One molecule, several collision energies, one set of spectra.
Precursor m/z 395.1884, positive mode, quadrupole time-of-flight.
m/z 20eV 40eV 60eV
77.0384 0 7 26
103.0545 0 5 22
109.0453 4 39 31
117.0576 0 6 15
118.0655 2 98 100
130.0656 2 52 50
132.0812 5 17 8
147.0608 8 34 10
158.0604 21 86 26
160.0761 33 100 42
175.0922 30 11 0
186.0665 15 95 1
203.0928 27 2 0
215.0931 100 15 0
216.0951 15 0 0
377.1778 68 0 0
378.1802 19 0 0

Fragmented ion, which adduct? [M+H]+
Annotated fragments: 377.1778 C22H22FN4O+, 215.0931 C11H11N4O+, 203.0928 C10H11N4O+, 186.0665 C10H8N3O+, 175.0922 C12H12F+, 160.0761 C10H10NO+, 158.0604 C10H8NO+, 147.0608 C10H8F+
Molecular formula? C22H23FN4O2
Structure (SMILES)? Cc1c(C(=O)N2CCC(O)(Cc3cccc(F)c3)CC2)nnn1-c1ccccc1
